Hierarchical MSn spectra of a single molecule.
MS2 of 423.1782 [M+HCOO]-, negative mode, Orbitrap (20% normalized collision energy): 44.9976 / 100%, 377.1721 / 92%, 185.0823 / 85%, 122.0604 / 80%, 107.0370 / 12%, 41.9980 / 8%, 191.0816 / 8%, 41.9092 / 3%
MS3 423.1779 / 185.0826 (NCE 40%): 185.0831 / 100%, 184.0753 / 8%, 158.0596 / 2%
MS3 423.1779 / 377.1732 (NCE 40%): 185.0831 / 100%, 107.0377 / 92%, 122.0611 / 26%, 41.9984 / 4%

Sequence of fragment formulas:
C21H23N6O4-, minus CH2O2 gives C20H21N6O2-
Q: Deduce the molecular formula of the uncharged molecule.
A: C20H22N6O2
Q: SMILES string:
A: c1cccc(NC(=O)NCCn2nc(-c3cnccn3)cc2C2CC2)c1OC
